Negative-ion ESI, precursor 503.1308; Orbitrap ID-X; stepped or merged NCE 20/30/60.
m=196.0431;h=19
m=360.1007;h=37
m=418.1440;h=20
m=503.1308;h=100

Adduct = [M+Cl]-
Neutral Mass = 468.1632
Formula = C22H28O11
Name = Prim-O-glucosylcimifugin
Smiles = COc1c2c(cc3oc(COC4OC(CO)C(O)C(O)C4O)cc(=O)c13)OC(C(C)(C)O)C2
